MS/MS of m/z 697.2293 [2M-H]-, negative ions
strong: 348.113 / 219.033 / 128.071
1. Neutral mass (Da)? 349.1193
2. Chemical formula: C17H20ClN3O3
3. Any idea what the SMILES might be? O=C(O)C1CCN(C(=O)NCCc2c[nH]c3c(Cl)cccc23)CC1
4. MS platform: Bruker timsTOF Pro 2
5. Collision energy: 40 eV
6. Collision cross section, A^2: 255.3
